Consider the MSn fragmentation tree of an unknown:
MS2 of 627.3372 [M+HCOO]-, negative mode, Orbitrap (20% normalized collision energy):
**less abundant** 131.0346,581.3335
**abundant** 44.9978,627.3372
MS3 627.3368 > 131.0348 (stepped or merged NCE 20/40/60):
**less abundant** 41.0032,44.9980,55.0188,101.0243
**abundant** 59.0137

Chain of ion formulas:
C32H51O12- -(C27H44O8)-> C5H7O4-
Give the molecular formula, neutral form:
C31H50O10
Class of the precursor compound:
Lipids and lipid-like molecules > Prenol lipids > Terpene glycosides
Structure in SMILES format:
C=CC1(C)C=C2CCC3C(C)(C)C(OC4OC(CO)C(O)C4O)CCC3(C)C2CC1OC1OC(C)C(O)C(O)C1O
